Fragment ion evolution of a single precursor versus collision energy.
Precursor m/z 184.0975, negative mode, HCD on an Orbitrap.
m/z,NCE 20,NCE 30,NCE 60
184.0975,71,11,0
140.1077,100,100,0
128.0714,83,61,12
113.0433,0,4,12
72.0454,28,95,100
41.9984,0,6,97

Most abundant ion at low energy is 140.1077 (C8H14NO-); at high energy it is 72.0454 (C3H6NO-).
adduct: [M-H]-
formula: C9H15NO3
smiles: CCC(=O)N1CCCC(C(=O)O)C1
